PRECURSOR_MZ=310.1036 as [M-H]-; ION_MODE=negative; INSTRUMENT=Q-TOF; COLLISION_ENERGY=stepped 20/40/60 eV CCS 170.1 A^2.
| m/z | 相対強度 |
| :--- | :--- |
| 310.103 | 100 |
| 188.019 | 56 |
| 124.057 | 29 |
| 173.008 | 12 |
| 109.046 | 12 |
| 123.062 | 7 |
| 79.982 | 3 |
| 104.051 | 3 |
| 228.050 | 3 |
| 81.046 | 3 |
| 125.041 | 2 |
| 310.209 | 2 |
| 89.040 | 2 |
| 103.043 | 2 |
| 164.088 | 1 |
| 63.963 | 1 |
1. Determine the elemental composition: C14H18FN3O2S
2. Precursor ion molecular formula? C14H17FN3O2S-
3. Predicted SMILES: Cc1cc(F)cc(S(=O)(=O)NC(C)(C)c2cnn(C)c2)c1
4. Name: 3-fluoro-5-methyl-N-[2-(1-methyl-1H-pyrazol-4-yl)propan-2-yl]benzene-1-sulfonamide
